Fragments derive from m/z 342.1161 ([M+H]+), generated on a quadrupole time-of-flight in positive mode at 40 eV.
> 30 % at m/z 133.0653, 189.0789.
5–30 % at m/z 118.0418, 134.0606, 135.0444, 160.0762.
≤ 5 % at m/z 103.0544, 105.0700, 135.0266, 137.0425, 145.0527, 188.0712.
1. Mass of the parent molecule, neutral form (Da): 341.1086
2. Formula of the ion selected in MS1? C19H20NO3S+
3. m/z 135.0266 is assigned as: C8H7S+
4. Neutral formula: C19H19NO3S
5. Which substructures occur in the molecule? methoxy, benzene ring
6. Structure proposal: COc1ccc(-c2nc(CS(=O)CCc3ccccc3)co2)cc1
